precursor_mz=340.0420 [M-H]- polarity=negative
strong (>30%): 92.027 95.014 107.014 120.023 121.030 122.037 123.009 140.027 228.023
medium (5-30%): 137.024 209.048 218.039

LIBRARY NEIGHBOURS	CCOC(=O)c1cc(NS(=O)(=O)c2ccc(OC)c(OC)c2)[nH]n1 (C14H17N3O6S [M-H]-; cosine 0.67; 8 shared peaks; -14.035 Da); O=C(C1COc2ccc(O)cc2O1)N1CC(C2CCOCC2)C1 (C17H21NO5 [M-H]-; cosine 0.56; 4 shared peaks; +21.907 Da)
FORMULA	C15H16ClNO4S
FRAGMENTS	140.027 C7H7ClN-, 121.030 C7H5O2-
SMILES	COc1ccc(S(=O)(=O)Nc2ccc(Cl)cc2C)cc1OC
NAME	N-(4-chloro-2-methylphenyl)-3,4-dimethoxybenzene-1-sulfonamide
INSTRUMENT	Bruker timsTOF Pro 2
COLLISION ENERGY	60 eV
CCS	177.3
